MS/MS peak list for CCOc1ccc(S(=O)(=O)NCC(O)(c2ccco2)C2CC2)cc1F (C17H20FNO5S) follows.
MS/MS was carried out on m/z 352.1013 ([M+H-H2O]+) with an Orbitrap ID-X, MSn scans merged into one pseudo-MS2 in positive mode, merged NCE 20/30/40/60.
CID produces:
57.013 <0.564>
77.038 <0.158> (C6H5+)
78.046 <0.315> (C6H6+)
83.029 <0.764> (C5H4F+)
103.054 <0.281> (C8H7+)
104.062 <0.148> (C8H8+)
105.070 <0.383> (C8H9+)
106.065 <0.192> (C7H8N+)
120.081 <0.274> (C8H10N+)
127.019 <0.305>
132.057 <0.550> (C9H8O+)
133.065 <0.407> (C9H9O+)
134.060 <0.153> (C8H8NO+)
139.030 <0.501>
148.076 <0.460> (C9H10NO+)
149.083 <1.000> (C9H11NO+)
167.062 <0.339>
174.986 <0.150> (C6H4FO3S+)
203.017 <0.678> (C8H8FO3S+)
